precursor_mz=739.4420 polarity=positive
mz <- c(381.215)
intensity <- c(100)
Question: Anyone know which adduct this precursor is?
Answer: [2M+Na]+
Question: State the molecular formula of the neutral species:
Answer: C21H30N2O3
Question: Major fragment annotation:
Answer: 381.215 C21H30N2NaO3+
Question: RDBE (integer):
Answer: 8
Question: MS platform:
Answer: Bruker timsTOF Pro 2
Question: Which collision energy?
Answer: stepped 20/40/60 eV
Question: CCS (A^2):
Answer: 286.7
